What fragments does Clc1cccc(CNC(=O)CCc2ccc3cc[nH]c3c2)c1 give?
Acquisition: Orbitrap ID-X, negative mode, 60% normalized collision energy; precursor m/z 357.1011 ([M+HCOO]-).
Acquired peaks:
44.998/100;
142.066/9;
146.060/6;
169.077/6;
182.037/11
